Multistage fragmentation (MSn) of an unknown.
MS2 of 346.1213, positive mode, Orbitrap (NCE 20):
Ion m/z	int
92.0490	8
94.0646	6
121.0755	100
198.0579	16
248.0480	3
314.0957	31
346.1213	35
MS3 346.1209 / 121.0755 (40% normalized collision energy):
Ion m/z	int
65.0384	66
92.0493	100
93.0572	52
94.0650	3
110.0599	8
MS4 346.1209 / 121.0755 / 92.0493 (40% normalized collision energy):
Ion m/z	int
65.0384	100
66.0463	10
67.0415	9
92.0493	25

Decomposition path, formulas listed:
C17H20N3O3S+, minus C10H11NO3S gives C7H9N2+, minus CH3N gives C6H6N+
Give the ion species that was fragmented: [M+H]+. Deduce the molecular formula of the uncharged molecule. C17H19N3O3S. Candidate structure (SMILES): COC(=O)c1c(NC(=O)CNCc2cccnc2)sc2c1CCC2.
